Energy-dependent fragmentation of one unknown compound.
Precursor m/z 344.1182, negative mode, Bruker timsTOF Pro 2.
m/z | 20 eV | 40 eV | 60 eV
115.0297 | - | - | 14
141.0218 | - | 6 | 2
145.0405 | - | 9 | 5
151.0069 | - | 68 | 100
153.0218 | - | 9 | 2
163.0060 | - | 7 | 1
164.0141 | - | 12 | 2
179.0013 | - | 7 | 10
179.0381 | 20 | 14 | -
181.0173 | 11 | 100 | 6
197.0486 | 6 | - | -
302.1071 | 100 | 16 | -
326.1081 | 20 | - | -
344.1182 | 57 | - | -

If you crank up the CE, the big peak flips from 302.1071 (C16H17ClN3O-) to 151.0069 (C7H4ClN2-).
ADDUCT	[M-H]-
FORMULA	C18H20ClN3O2
SMILES	c1cccc(C(C)NC(=O)CNc2cc(Cl)ccc2NC(C)=O)c1
